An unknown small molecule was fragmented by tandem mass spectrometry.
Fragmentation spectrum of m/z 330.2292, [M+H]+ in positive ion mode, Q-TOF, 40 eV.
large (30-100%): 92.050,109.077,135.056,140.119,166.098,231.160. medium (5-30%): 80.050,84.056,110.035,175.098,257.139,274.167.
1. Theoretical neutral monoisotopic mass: 329.2216
2. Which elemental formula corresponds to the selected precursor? C18H28N5O+
3. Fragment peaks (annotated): 140.119 C7H14N3+, 135.056 C7H7N2O+, 92.050 C6H6N+
4. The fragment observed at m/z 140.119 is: C7H14N3+
5. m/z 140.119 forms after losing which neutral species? C11H14N2O
6. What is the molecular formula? C18H27N5O
7. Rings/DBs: 8
8. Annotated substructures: urea, pyridine, pyrazole
9. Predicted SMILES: CC(C)(C)c1cc(NC(=O)NCc2cccnc2)n(C(C)(C)C)n1
